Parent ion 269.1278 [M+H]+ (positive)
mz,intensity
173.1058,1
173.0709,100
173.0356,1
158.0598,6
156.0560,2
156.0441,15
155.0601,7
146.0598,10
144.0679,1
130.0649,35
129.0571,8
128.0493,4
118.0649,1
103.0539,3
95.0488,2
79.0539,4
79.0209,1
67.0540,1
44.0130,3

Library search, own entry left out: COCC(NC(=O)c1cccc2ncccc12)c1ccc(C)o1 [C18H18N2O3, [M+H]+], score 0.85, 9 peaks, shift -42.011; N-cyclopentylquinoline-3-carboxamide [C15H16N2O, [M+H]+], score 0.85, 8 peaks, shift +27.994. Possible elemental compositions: C8H20N4O4S (0.0 ppm), C11H17ClN6 (+0.8 ppm), C16H16N2O2 (-2.4 ppm), C7H18FN6O2P (-2.9 ppm), C8H18ClFN6O (-3.5 ppm); 9 CHNOPSFCl formulas within 5 ppm. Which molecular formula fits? C16H16N2O2. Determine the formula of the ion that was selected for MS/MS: C16H17N2O2+. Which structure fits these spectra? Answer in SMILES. O=C(NC1C=CC(CO)C1)c1cccc2cnccc12. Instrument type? Orbitrap ID-X. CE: NCE 60.
